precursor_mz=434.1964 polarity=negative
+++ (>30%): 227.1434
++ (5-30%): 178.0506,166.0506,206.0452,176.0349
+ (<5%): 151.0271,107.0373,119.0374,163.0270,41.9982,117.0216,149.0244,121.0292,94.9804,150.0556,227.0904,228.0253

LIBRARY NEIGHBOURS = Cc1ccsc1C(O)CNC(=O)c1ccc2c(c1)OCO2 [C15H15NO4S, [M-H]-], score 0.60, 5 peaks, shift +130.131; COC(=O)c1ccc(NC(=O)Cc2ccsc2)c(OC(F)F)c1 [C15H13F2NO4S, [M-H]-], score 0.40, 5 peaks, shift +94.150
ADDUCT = [M-H]-
FORMULA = C26H29NO5
PRECURSOR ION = C26H28NO5-
FRAGMENTS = 227.1434 C16H19O-, 206.0452 C10H8NO4-, 178.0506 C9H8NO3-, 176.0349 C9H6NO3-, 166.0506 C8H8NO3-
CLASS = Benzene and substituted derivatives / Benzoic acids and derivatives
SMILES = COC(=O)c1ccc(O)c(NC(=O)COc2ccc(C34CC5CC(CC(C5)C3)C4)cc2)c1
INSTRUMENT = Orbitrap ID-X
COLLISION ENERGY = NCE 60
